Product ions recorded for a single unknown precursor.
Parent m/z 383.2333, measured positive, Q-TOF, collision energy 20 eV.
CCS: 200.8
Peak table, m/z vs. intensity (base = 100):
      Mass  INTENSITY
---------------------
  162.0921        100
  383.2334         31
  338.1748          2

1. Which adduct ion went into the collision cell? [M+H]+
2. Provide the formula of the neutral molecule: C23H30N2O3
3. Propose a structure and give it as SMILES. CCOc1cc2c(cc1OCC)CN(C(=O)c1ccccc1CN(C)C)CC2
